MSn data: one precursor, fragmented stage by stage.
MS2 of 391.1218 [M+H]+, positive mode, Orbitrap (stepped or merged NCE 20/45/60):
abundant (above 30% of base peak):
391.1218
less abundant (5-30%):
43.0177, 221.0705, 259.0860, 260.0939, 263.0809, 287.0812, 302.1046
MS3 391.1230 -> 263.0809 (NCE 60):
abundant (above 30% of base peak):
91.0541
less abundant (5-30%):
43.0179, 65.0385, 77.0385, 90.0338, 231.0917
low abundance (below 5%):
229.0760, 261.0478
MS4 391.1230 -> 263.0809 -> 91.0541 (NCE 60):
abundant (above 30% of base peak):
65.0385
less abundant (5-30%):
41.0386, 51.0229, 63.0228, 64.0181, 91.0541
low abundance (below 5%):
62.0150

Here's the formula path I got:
C21H19N4O2S+ -(C5H8N2S)-> C16H11N2O2+ -(C9H4N2O2)-> C7H7+
Formula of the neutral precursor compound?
C21H18N4O2S
Proposed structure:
c1ccc2nc(-c3sc(NC)nc3C)n(-c3ccc(C(C)=O)cc3)c(=O)c2c1
